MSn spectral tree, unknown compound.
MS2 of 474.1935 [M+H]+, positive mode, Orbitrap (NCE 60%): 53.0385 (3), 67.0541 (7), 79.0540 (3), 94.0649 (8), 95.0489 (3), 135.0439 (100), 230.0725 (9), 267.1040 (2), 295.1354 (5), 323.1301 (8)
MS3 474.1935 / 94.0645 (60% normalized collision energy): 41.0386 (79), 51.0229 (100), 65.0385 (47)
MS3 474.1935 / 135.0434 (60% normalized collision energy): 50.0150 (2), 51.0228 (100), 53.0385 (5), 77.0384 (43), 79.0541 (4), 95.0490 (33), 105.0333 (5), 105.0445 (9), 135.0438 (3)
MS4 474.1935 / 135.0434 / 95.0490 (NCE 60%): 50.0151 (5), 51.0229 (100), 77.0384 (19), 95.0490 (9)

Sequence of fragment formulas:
C26H25FN5O3+, minus C20H17FN4O3 gives C6H8N+
C26H25FN5O3+, minus C18H18FN5O gives C8H7O2+, minus C2O gives C6H7O+
Which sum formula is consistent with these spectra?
C26H24FN5O3
Any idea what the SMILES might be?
O=C(NCc1ccc2c(c1)OCO2)C1CCCN(c2nccn3nc(-c4ccc(F)cc4)cc23)C1
Putative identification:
N-[(2H-1,3-BENZODIOXOL-5-YL)METHYL]-1-[2-(4-FLUOROPHENYL)PYRAZOLO[1,5-A]PYRAZIN-4-YL]PIPERIDINE-3-CARBOXAMIDE
